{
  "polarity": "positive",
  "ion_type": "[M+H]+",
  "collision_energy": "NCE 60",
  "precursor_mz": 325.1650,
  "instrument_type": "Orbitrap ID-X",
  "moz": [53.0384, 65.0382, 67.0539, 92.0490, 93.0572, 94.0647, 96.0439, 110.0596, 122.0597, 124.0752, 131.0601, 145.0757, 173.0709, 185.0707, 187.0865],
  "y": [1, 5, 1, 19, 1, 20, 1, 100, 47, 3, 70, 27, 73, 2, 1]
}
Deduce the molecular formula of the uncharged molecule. C18H20N4O2. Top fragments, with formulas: 173.0709 C10H9N2O+, 131.0601 C8H7N2+, 110.0596 C6H8NO+. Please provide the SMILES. COc1ncccc1CN(C)C(=O)CCc1nc2ccccc2[nH]1. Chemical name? 3-(1H-1,3-BENZODIAZOL-2-YL)-N-[(2-METHOXYPYRIDIN-3-YL)METHYL]-N-METHYLPROPANAMIDE.
